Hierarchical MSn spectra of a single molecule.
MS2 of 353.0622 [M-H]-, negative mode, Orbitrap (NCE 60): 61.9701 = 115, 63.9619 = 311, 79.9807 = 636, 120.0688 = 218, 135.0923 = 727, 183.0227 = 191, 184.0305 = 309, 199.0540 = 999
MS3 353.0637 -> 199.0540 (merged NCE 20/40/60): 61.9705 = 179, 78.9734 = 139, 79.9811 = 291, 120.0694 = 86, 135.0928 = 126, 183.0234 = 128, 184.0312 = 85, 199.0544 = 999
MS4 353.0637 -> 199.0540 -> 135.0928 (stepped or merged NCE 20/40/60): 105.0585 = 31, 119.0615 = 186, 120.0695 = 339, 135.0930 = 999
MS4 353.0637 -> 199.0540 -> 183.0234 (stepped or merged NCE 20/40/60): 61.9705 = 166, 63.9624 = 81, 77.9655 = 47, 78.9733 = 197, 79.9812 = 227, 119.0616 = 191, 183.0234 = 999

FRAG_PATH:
C15H17N2O4S2- -(C7H6O2S)-> C8H11N2O2S- -(CH4)-> C7H7N2O2S-
formula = C15H18N2O4S2
smiles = CN(C)c1cccc(S(=O)(=O)NC(CC(=O)O)c2cccs2)c1
name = 3-[3-(dimethylamino)benzenesulfonamido]-3-(thiophen-2-yl)propanoic acid
